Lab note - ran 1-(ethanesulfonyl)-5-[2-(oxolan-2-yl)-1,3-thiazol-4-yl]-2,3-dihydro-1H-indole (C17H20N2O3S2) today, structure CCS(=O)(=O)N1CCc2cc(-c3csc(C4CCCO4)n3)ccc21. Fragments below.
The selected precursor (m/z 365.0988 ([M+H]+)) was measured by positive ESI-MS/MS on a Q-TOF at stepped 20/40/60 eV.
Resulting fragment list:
147.027 3
173.030 4
174.038 5
175.045 3
201.051 6
214.062 5
215.074 3
226.069 10
227.075 15
240.073 3
241.080 4
245.088 40
253.080 18
271.091 47
272.098 51
365.101 100
